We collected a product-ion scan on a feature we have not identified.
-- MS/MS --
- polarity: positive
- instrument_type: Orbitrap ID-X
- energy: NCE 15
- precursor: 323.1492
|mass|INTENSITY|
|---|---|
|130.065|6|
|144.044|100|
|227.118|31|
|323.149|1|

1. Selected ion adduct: [M+H]+
2. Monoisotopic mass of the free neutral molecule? 322.1430
3. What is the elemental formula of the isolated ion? C18H19N4O2+
4. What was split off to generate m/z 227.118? C4H4N2O
5. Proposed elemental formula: C18H18N4O2
6. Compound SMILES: C1CN(C(=O)c2ccc3[nH]ccc3c2)CCC1Oc1cccnn1
